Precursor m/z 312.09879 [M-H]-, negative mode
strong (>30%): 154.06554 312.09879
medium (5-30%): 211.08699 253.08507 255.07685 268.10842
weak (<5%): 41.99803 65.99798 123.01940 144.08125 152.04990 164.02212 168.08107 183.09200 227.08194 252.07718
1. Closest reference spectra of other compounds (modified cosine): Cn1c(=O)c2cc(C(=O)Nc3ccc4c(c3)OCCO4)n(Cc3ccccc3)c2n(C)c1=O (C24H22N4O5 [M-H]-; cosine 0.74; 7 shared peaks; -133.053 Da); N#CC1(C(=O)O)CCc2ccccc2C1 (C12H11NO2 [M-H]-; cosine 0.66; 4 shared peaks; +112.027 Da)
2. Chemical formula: C16H15N3O4
3. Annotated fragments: 268.10842 C15H14N3O2-
4. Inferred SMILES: Cn1c(=O)c2c(=O)c(Cc3ccccc3)c(O)[nH]c2n(C)c1=O
5. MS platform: Orbitrap ID-X
6. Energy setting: stepped or merged NCE 20/60
